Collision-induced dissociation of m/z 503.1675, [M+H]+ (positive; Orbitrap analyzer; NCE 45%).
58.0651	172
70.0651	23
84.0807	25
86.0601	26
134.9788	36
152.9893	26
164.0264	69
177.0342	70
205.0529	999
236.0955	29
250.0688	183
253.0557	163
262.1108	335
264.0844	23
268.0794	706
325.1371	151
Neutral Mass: 502.1594
Candidate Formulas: C18H28ClN8O5P (-1.3 ppm), C28H27ClN4OS (+1.6 ppm), C19H28Cl2N8O4 (-1.7 ppm); 221 CHNOPSFCl formulas within 5 ppm
Formula: C28H27ClN4OS
Fragments: 268.0794 C16H14NOS+; 262.1108 C14H17ClN3+; 250.0688 C16H12NS+; 205.0529 C11H10ClN2+; 58.0651 C3H8N+
Rdbe: 17
Smiles: Cc1ccc(NCCN(C)CCNc2ccnc3cc(Cl)ccc23)c2c(=O)c3ccccc3sc12
